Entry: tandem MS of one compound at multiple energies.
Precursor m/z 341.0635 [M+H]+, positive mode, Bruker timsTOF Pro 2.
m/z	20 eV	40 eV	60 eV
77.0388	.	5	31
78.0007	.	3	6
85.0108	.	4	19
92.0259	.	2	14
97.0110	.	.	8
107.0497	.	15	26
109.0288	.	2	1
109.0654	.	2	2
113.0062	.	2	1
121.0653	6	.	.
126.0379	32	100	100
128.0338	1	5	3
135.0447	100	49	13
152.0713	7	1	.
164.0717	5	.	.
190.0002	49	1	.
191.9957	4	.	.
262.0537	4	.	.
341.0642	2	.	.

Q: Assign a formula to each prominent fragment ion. 190.0002 C6H8NO2S2+, 135.0447 C8H7O2+, 107.0497 C7H7O+, 92.0259 C6H4O+, 85.0108 C4H5S+, 77.0388 C6H5+
MolecularFormula: C14H16N2O4S2
Which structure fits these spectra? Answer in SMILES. CNS(=O)(=O)c1ccc(CNC(=O)c2cccc(OC)c2)s1
